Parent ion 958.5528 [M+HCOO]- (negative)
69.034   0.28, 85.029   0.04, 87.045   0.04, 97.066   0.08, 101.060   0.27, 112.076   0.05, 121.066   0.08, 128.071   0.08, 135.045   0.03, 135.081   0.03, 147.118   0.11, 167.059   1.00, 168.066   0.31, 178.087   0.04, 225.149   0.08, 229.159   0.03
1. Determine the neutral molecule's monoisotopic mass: 913.5551
2. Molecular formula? C51H79NO13
3. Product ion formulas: 101.060 C5H9O2-; 97.066 C6H9O-; 87.045 C4H7O2-; 85.029 C4H5O2-; 69.034 C4H5O-
4. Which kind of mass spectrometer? Orbitrap ID-X
5. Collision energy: NCE 60
